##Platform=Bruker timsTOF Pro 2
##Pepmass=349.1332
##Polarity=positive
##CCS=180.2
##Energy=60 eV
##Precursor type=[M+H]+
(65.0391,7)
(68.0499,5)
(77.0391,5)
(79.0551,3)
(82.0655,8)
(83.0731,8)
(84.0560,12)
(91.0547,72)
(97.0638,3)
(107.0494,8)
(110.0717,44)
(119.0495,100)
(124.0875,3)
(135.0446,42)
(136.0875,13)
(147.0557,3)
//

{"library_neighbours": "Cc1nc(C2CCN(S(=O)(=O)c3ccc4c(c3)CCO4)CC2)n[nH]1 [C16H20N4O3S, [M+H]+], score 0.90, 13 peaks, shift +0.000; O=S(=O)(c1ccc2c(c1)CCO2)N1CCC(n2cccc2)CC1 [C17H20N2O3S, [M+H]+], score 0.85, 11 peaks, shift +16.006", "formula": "C16H20N4O3S", "smiles": "Cn1cnnc1C1CCCN(S(=O)(=O)c2ccc3c(c2)CCO3)C1", "name": "1-(2,3-dihydro-1-benzofuran-5-sulfonyl)-3-(4-methyl-4H-1,2,4-triazol-3-yl)piperidine"}
